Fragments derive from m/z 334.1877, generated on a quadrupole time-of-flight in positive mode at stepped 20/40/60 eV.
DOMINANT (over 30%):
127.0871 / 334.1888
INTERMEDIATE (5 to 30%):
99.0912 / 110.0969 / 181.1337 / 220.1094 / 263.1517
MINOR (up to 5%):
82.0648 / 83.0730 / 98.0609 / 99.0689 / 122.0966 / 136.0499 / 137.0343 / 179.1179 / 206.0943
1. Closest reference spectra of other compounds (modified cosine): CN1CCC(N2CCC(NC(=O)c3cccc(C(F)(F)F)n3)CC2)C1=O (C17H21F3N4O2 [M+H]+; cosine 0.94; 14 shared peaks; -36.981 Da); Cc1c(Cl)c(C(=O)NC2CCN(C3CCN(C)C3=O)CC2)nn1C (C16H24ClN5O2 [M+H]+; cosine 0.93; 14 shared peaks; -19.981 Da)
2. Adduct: [M+H]+
3. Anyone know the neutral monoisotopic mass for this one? 333.1801
4. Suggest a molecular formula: C16H23N5O3
5. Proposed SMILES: COc1cncc(C(=O)NC2CCN(C3CCN(C)C3=O)CC2)n1
